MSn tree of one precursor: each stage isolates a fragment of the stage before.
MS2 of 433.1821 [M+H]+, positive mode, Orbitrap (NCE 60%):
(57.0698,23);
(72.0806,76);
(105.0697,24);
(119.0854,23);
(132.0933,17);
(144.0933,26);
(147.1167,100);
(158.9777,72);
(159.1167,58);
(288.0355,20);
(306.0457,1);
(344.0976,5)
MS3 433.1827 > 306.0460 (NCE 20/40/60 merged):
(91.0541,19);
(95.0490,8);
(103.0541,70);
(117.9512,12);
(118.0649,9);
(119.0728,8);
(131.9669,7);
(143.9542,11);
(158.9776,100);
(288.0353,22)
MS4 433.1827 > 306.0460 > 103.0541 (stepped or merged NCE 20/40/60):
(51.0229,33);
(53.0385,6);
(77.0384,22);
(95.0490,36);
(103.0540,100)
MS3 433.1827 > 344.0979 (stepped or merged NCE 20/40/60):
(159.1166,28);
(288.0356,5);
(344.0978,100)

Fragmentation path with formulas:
C22H30ClN4OS+ -(C8H17N)-> C14H13ClN3OS+
C22H30ClN4OS+ -(C4H11NO)-> C18H19ClN3S+
1. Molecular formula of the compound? C22H29ClN4OS
2. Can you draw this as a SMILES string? CSc1ncc(Cl)c(C(=O)NCC(c2ccc(C(C)(C)C)cc2)N2CCCC2)n1
